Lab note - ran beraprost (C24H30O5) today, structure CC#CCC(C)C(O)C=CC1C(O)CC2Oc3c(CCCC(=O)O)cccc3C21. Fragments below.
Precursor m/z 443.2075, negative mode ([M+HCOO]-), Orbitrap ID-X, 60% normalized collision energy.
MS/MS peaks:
Peak m/z	Height
44.9976	0.188
59.0132	0.131
146.0728	0.455
159.0804	0.119
170.0727	0.108
174.0676	0.188
174.1039	0.128
182.0725	0.119
187.0753	0.151
196.0882	0.175
215.1428	0.109
218.0936	0.234
225.1272	1.000
243.1376	0.110
246.0885	0.124
251.1062	0.102
